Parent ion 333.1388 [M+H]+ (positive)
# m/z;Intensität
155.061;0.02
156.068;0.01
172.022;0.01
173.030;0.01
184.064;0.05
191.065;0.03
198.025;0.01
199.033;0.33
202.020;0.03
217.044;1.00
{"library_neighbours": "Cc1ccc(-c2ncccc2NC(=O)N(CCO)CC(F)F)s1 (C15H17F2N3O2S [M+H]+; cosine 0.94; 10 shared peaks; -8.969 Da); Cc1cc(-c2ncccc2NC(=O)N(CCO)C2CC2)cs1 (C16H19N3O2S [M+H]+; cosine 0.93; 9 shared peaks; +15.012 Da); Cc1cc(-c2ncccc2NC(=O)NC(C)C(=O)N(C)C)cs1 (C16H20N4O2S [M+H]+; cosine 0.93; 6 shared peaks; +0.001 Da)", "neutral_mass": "332.1307", "candidate_formulas": "C14H14F2N8 (+1.7 ppm), C16H20N4O2S (+2.5 ppm), C8H16F4N8O2 (-5.2 ppm); 66 CHNOPSFCl formulas within 10 ppm", "formula": "C16H20N4O2S", "fragments": "217.044 C11H9N2OS+, 199.033 C11H7N2S+", "smiles": "Cc1ccc(-c2ncccc2NC(=O)NC(C)C(=O)N(C)C)s1", "instrument": "Bruker timsTOF Pro 2", "collision_energy": "40 eV", "ccs": "183.4"}
